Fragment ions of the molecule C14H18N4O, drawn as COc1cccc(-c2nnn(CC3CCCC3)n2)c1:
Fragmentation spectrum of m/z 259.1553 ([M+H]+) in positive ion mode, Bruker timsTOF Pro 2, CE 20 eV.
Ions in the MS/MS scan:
83.087 3
134.061 15
149.072 36
177.078 100
259.156 6
